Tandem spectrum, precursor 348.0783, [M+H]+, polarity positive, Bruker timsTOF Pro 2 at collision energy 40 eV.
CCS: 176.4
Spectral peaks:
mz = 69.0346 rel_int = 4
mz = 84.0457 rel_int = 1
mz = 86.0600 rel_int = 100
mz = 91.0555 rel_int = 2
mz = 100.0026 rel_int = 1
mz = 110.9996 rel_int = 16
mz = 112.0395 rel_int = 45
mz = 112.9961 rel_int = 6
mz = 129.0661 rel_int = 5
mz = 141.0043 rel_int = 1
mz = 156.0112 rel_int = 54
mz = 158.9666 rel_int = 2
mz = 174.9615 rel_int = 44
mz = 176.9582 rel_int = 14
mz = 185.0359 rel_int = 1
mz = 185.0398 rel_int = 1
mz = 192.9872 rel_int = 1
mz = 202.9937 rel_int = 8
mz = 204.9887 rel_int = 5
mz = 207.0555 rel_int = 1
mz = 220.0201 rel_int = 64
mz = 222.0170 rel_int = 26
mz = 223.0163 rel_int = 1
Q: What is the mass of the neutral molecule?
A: 347.0707
Q: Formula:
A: C13H18ClN3O4S
Q: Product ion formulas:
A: 220.0201 C8H11ClNO2S+, 112.0395 C5H6NO2+, 86.0600 C4H8NO+
Q: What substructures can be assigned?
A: amide; sulfone; urea; benzene ring; aryl chloride
Q: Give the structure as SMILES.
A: NC(=O)CCCNC(=O)NCCS(=O)(=O)c1ccc(Cl)cc1
Q: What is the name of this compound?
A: 4-({[2-(4-chlorobenzenesulfonyl)ethyl]carbamoyl}amino)butanamide
